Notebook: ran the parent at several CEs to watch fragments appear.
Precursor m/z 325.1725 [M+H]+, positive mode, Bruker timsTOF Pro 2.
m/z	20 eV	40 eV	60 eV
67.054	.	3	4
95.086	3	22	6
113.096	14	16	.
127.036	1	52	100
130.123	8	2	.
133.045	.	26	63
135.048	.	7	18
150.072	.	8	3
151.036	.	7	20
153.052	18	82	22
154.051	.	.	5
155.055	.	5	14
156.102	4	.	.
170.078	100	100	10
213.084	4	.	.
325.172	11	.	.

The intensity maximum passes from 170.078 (C9H10F2N+) at low energy to 127.036 (C7H5F2+) at high energy.
- Key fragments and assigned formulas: 170.078 C9H10F2N+; 155.055 C8H7F2N+; 153.052 C9H7F2+; 151.036 C9H5F2+; 133.045 C9H6F+; 127.036 C7H5F2+; 113.096 C7H13O+; 95.086 C7H11+
- What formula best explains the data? C17H22F2N2O2
- Any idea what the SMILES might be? C1(c2cccc(F)c2F)CC1NC(=O)NC(C)C1CCOCC1
